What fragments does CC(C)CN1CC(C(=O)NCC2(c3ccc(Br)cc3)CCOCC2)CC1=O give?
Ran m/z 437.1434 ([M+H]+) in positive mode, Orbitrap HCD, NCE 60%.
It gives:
data <- data.frame(moz = c(86.0961, 57.0696, 84.0441, 168.9649, 156.0933, 128.0619, 141.0697, 44.0493, 130.0776, 100.0391, 129.0696, 143.0856),
  rel = c(1000, 515, 290, 256, 99, 74, 59, 52, 50, 37, 34, 34),
  label = c("C5H12N+", "C4H9+", "C4H6NO+", "C7H6Br+", "C12H12+", NA, "C11H9+", "C2H6N+", "C10H10+", "C4H6NO2+", "C10H9+", "C11H11+"))
